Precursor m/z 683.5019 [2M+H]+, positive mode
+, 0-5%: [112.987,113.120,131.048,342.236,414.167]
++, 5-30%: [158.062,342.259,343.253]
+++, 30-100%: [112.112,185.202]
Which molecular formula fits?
C21H31N3O
Which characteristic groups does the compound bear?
tertiary amine, benzene ring, pyridine, piperidine
Best-matching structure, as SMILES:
C(C1CCN(C)CC1)N(Cc1c[nH]c(=O)c2ccccc12)CC(C)C
Title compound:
4-({[(1-methylpiperidin-4-yl)methyl](2-methylpropyl)amino}methyl)-1,2-dihydroisoquinolin-1-one
Instrument:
Bruker timsTOF Pro 2
Energy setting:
40 eV
Collision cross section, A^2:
266.3
